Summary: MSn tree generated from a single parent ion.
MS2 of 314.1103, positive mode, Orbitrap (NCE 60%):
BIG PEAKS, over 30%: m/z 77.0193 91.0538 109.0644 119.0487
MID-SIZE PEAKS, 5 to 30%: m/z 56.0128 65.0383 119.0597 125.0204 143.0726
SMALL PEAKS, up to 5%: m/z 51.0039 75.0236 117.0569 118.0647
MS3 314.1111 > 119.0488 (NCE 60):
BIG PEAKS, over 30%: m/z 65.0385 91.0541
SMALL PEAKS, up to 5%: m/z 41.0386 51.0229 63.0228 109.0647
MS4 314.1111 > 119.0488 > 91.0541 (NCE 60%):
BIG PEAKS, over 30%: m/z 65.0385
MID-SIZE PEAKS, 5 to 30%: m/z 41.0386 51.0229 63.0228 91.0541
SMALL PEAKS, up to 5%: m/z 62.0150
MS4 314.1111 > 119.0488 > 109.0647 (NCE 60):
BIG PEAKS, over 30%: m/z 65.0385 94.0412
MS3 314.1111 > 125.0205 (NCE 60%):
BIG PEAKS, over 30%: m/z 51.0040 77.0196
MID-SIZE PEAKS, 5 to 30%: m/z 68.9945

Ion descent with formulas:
C14H15F3N3O2+ -(C10H11N3O)-> C4H4F3O+
Which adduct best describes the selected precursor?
[M+H]+
Chemical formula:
C14H14F3N3O2
Assigned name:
4,4,4-trifluoro-N-{[5-(3-methylphenyl)-1,2,4-oxadiazol-3-yl]methyl}butanamide
Give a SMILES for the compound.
Cc1cccc(-c2nc(CNC(=O)CCC(F)(F)F)no2)c1
